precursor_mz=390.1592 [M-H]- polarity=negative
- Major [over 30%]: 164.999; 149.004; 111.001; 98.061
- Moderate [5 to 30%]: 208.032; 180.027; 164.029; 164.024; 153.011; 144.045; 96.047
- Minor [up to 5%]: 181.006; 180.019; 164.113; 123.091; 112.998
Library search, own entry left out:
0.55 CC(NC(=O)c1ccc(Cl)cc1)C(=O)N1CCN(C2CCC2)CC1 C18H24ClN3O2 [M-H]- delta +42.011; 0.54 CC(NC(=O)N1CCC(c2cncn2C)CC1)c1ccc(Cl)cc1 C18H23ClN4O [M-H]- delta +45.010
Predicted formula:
C20H26ClN3O3
Parent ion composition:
C20H25ClN3O3-
Key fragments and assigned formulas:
164.999 C8H4ClNO-, 164.029 C9H7ClN-, 149.004 C8H4ClN-, 111.001 C6H4Cl-, 98.061 C5H8NO-
In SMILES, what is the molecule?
CC(NC(=O)c1ccc(Cl)cc1)C(=O)N1CCC(N2CCCCC2=O)CC1
Instrument:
Bruker timsTOF Pro 2
Which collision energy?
60 eV
Collision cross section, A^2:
191.7
